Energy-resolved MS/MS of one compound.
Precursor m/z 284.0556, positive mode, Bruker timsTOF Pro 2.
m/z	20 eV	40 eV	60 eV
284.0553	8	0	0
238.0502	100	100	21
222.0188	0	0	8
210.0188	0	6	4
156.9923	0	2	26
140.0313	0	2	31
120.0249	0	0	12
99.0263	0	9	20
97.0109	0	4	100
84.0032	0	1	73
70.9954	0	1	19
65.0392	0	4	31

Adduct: [M+H]+
Assigned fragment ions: 238.0502 C12H10F2NS+
Neutral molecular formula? C13H11F2NO2S
Best-matching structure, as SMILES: CC(C)(C(=O)O)c1csc(-c2cc(F)ccc2F)n1
What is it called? 2-[2-(2,5-difluorophenyl)-1,3-thiazol-4-yl]-2-methylpropanoic acid
